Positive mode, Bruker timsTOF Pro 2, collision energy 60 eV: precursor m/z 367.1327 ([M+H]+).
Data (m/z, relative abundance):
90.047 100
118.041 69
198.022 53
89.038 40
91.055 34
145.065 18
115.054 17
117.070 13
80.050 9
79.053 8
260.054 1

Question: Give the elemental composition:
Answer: C17H22N2O5S
Question: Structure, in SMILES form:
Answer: NS(=O)(=O)Cc1cccc(C(=O)N2C(C(=O)O)CC3CCCCC32)c1
